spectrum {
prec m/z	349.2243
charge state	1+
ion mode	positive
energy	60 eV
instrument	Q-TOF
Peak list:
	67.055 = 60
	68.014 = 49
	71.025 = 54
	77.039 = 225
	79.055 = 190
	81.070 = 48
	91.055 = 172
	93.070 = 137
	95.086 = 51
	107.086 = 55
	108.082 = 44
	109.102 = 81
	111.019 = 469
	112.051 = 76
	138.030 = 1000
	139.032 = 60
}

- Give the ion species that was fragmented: [M+H]+
- What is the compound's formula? C18H28N4O3
- What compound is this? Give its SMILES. CC(C)COc1cc(NC(=O)N2CCC(O)(C3CCC3)CC2)ncn1
